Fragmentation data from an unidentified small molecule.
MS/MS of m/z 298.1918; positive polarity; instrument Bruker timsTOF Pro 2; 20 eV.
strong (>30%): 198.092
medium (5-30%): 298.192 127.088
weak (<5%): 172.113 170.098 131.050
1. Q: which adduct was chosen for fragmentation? [M+H]+
2. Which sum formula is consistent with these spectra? C18H23N3O
3. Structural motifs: amide; primary amine; benzene ring; pyrrolidine
4. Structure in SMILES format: NCC1CCN(C(=O)c2cccn2CCc2ccccc2)C1
